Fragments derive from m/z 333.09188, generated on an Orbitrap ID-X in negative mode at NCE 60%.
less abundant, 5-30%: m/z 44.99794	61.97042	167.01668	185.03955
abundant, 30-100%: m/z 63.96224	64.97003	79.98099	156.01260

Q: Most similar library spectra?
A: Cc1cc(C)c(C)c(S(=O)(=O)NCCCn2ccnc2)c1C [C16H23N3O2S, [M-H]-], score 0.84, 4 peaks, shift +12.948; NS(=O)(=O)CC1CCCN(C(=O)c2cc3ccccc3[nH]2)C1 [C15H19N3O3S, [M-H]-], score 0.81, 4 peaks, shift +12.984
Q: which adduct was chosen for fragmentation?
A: [M-H]-
Q: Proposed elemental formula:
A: C16H18N2O4S
Q: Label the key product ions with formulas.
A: 167.01668 C8H7O2S-; 156.01260 C6H6NO2S-; 79.98099 H2NO2S-; 64.97003 HO2S-; 63.96224 O2S-; 61.97042 NOS-; 44.99794 CHO2-
Q: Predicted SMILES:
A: CCc1ccc(S(=O)(=O)NC(C)c2cccnc2)cc1C(=O)O
